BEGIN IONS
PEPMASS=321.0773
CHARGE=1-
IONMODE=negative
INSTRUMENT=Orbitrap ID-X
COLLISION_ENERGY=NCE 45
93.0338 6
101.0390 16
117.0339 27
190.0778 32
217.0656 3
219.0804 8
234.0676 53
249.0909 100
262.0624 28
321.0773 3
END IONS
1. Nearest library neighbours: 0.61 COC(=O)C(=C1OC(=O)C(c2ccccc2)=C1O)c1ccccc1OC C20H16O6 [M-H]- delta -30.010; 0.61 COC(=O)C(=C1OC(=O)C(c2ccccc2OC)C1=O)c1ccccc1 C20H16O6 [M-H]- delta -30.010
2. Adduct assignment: [M-H]-
3. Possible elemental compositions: C10H16FN4O5P (+1.1 ppm), C19H14O5 (+1.4 ppm), C13H20Cl2N2O3 (-1.6 ppm), C9H12F2N6O5 (+2.6 ppm), C7H14F4N6O2S (+3.3 ppm); 38 CHNOPSFCl formulas within 5 ppm
4. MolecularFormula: C19H14O5
5. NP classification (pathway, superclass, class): Shikimates and Phenylpropanoids > Diazotetronic acids and derivatives
6. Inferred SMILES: c1cccc(C2=C(O)C(=C(C(=O)OC)c3ccccc3)OC2=O)c1
7. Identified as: vulpinic acid
8. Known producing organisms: Pulveroboletus ravenelii, Tylimanthus tenellus, Letharia vulpina, Vulpicida pinastri and 2 more
